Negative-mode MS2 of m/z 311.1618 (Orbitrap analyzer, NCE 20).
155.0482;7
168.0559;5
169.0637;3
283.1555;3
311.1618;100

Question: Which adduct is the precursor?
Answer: [M-H]-
Question: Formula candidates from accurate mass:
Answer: C21H22F2 (+0.4 ppm), C15H24N2O5 (+1.8 ppm), C12H25FN2O6 (-1.9 ppm), C16H20N6O (-2.5 ppm); 16 CHNOPSFCl formulas within 5 ppm
Question: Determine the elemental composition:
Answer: C16H20N6O
Question: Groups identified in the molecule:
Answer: tertiary amine; benzene ring; morpholine; imidazole
Question: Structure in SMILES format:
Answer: CC1CN(Cc2cn(-c3ccc4nc[nH]c4c3)nn2)CC(C)O1
